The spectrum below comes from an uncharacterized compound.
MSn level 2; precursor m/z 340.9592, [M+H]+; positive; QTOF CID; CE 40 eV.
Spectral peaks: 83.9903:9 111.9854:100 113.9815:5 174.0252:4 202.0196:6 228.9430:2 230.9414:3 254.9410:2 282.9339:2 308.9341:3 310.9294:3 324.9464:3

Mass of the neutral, [M+H]+ basis: 340.9592 - 1.0073 = 339.9519 Da
Allowing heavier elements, C12H9BrN2O3S fits at +0.6 ppm (RDBE 9).
Product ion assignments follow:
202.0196 C10H6N2OS+, loss of C2H4BrO2
174.0252 C9H6N2S+, loss of C3H4BrO3
111.9854 C4H2NOS+, loss of C8H8BrNO2
83.9903 C3H2NS+, loss of C9H8BrNO3
Bond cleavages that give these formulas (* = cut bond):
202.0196 *c1ccc(NC(=O)c2cscn2)cc1*
111.9854 *C(=O)c1cscn1
83.9903 *c1cscn1
The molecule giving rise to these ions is COC(=O)c1cc(NC(=O)c2cscn2)ccc1Br (C12H9BrN2O3S).
